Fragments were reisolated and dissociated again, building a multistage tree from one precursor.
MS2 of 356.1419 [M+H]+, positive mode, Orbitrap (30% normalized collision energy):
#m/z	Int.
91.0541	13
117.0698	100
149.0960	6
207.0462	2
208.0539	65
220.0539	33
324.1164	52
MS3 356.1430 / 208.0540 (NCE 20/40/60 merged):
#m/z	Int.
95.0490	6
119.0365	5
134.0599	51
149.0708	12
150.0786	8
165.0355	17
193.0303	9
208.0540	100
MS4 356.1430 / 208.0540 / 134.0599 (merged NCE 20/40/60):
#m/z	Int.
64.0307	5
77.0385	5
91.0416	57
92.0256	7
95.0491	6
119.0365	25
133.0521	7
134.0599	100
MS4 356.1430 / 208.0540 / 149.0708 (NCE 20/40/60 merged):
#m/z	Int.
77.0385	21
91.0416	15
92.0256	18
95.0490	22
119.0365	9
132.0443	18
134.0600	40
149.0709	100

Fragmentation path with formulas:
C19H22N3O2S+, minus C10H12O gives C9H10N3OS+, minus CHNS gives C8H9N2O+
FORMULA: C19H21N3O2S
SMILES: c1ccccc1CC(CSc1n[nH]c(-c2ccc(OC)cc2)n1)OC
